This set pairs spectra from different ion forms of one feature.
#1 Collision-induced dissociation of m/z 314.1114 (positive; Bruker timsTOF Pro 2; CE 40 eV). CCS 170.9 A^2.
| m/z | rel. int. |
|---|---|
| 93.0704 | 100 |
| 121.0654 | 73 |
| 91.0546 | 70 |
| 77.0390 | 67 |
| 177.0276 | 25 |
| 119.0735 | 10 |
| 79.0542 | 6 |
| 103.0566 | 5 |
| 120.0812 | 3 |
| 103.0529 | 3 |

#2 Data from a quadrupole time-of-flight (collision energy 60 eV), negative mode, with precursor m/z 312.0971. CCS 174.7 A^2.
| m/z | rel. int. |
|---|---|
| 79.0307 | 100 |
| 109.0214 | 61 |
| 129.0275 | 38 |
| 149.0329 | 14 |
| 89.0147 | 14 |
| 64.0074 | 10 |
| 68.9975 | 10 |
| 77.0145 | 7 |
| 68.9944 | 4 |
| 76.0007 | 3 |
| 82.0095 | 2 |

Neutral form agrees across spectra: 313.1041 from 314.1114 as [M+H]+; 313.1044 from 312.0971 as [M-H]-.
Question: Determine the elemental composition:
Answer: C14H14F3N3O2
Question: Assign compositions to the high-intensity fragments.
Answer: from the [M-H]- precursor, 149.0329 C5H4F3N2-, 129.0275 C5H3F2N2-, 89.0147 C5HN2-, 79.0307 C4H3N2-, 77.0145 C4HN2-
Question: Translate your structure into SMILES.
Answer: C(NC(=O)c1[nH]nc(C(F)(F)F)c1C)c1ccc(CO)cc1
